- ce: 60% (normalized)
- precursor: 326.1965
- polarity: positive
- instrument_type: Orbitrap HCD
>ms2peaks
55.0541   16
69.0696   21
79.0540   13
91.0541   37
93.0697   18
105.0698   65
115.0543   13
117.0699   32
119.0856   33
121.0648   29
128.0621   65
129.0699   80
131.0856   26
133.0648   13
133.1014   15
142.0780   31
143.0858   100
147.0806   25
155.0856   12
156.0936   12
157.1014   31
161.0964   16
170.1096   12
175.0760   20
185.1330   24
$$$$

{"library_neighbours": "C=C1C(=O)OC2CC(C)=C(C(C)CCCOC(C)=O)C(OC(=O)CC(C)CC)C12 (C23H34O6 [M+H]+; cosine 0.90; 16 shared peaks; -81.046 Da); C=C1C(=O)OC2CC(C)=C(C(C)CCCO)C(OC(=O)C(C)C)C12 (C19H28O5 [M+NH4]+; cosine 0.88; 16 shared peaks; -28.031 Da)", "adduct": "[M+NH4]+", "candidate_formulas": "C17H24O5 (+1.0 ppm), C10H24N6O3S (-1.3 ppm), C11H17FN10 (+1.6 ppm); 13 CHNOPSFCl formulas within 5 ppm", "formula": "C17H24O5", "fragments": "143.0858 C11H11+; 142.0780 C11H10+; 129.0699 C10H9+; 128.0621 C10H8+; 119.0856 C9H11+; 117.0699 C9H9+; 105.0698 C8H9+; 91.0541 C7H7+", "class": "Lipids and lipid-like molecules > Prenol lipids > Terpene lactones", "np_class": "Terpenoids; Sesquiterpenoids", "smiles": "C=C1C(=O)OC2CC(C)=C(C(C)CCCOC(C)=O)C(O)C12", "name": "Inulicin", "reported_from": "Pentanema britannicum, Inula japonica"}
